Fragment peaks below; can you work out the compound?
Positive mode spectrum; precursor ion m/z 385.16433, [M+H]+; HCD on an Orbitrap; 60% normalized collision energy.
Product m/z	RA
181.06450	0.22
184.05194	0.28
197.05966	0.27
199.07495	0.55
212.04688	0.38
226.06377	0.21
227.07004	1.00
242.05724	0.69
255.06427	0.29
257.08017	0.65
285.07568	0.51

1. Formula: C22H24O6
2. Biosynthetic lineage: Shikimates and Phenylpropanoids / Lignans / Dibenzocyclooctadienes lignans
3. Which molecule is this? Schizandrin C
4. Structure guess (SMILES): COc1c2c(cc3c1-c1c(cc4c(c1OC)OCO4)CC(C)C(C)C3)OCO2
5. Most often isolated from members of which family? Schisandraceae
